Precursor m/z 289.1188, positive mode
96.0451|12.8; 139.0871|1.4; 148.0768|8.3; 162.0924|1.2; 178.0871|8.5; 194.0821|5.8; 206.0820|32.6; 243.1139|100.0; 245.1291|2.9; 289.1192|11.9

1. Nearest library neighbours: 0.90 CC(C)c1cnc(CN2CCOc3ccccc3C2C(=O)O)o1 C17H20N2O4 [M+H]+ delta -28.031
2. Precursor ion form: [M+H]+
3. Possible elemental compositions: C7H18ClFN6O3 (+0.8 ppm), C15H16N2O4 (+1.8 ppm), C10H16F4N2O3 (+6.3 ppm), C12H20N2O4S (-9.9 ppm); 38 CHNOPSFCl formulas within 10 ppm
4. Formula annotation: C15H16N2O4
5. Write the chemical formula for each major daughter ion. 243.1139 C14H15N2O2+, 206.0820 C11H12NO3+, 96.0451 C5H6NO+
6. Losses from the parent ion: CH2O2 (formic acid (or H2O + CO)) to 243.1139
7. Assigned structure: Cc1cnc(CN2CCOc3ccccc3C2C(=O)O)o1
8. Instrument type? Bruker timsTOF Pro 2
9. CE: 20 eV
10. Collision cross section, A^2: 162.6
